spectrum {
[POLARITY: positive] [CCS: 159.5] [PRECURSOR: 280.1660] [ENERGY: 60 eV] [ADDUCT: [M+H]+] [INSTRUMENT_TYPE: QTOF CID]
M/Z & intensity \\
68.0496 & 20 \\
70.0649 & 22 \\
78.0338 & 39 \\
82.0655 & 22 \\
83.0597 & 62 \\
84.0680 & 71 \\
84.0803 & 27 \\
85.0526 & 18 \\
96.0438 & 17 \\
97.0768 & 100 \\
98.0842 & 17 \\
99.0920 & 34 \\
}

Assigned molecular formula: C14H21N3O3. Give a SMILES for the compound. CC(O)CN1CCN(C(=O)COc2cccnc2)CC1. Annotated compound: 1-[4-(2-hydroxypropyl)piperazin-1-yl]-2-(pyridin-3-yloxy)ethan-1-one.
